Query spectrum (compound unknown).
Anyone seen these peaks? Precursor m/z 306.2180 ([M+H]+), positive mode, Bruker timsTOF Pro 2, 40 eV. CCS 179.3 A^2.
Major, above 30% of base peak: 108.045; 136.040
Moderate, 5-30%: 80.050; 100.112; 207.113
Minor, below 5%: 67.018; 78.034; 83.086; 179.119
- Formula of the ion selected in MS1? C17H28N3O2+
- Major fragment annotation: 136.040 C7H6NO2+; 108.045 C6H6NO+; 100.112 C6H14N+
- If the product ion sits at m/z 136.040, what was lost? C10H22N2
- Molecular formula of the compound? C17H27N3O2
- RDBE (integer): 6
- Give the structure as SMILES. CC1CCCN(C(C)(C)CNC(=O)c2ccn(C)c(=O)c2)C1
